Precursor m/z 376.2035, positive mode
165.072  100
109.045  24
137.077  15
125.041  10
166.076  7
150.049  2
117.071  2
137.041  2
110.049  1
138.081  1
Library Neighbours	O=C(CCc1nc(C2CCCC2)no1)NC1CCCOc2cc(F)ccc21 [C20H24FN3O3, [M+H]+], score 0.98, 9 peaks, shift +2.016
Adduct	[M+H]+
Neutral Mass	375.1958
Formula	C20H26FN3O3
Precursor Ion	C20H27FN3O3+
Smiles	CC(C)(C)c1noc(CCCC(=O)NC2CCCOc3cc(F)ccc32)n1
Instrument	Bruker timsTOF Pro 2
Collision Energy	40 eV
Ccs	195.0
